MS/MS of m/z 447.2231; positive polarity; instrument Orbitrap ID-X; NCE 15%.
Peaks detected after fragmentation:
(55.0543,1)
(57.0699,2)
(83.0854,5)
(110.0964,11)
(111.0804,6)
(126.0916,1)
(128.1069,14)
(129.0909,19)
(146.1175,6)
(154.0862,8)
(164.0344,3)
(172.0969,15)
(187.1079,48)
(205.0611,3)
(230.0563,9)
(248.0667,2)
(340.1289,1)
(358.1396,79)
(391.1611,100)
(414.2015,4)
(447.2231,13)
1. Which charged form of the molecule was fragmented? [M+H]+
2. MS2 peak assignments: 391.1611 C18H23N4O6+, 358.1396 C18H20N3O5+, 230.0563 C11H8N3O3+, 187.1079 C8H15N2O3+, 172.0969 C8H14NO3+, 129.0909 C7H13O2+, 128.1069 C7H14NO+, 110.0964 C7H12N+
3. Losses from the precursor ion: C4H8 (butene) to 391.1611
4. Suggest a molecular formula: C22H30N4O6
5. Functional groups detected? amide; carbamate; benzene ring
6. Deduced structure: CC(C)(C)OC(=O)Nc1ccc(-c2cc(C(=O)NCCCCCCC(=O)NO)no2)cc1
